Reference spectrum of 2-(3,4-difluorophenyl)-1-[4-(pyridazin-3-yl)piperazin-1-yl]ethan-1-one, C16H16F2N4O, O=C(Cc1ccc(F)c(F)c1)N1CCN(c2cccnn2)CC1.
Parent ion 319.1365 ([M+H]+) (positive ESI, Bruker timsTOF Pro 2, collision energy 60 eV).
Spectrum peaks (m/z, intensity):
80.0501 2
81.0455 5
83.0611 3 C4H7N2+
95.0610 7
96.0562 16 C4H6N3+
101.0206 10
105.0451 2 C6H5N2+
107.0299 5
108.0565 3
120.0558 4 C6H6N3+
122.0717 46 C6H8N3+
127.0359 100 C7H5F2+
134.0715 4 C7H8N3+
148.0876 11
CCS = 163.8
